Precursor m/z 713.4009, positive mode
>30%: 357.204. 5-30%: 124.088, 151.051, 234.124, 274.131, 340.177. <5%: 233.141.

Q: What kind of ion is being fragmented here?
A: [2M+H]+
Q: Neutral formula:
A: C18H24N6O2
Q: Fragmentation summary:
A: 357.204 C18H25N6O2+; 340.177 C18H22N5O2+; 151.051 C7H7N2O2+
Q: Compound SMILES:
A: Cn1cc(C(N)=O)cc1C(=O)N1CCCCC1c1nnc2n1CCCC2
Q: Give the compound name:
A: 1-methyl-5-(2-{5H,6H,7H,8H-[1,2,4]triazolo[4,3-a]pyridin-3-yl}piperidine-1-carbonyl)-1H-pyrrole-3-carboxamide
Q: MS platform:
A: Bruker timsTOF Pro 2
Q: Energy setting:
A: stepped 20/40/60 eV
Q: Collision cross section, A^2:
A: 261.6
